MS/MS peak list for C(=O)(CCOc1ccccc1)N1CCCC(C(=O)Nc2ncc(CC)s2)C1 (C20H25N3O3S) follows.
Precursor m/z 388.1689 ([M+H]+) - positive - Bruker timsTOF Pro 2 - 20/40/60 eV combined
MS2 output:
# ABUNDANT (> 30 %)
112.076 [C6H10NO+],129.049 [C5H9N2S+],388.170 [C20H26N3O3S+]
# LESS ABUNDANT (5–30 %)
84.082 [C5H10N+],141.049 [C6H9N2S+],166.087 [C9H12NO2+],240.117 [C11H18N3OS+],260.129 [C15H18NO3+],294.128 [C14H20N3O2S+]
# LOW ABUNDANCE (≤ 5 %)
77.039 [C6H5+],107.050 [C7H7O+],124.076 [C7H10NO+],138.092 [C8H12NO+],149.061 [C9H9O2+],232.134 [C14H18NO2+]
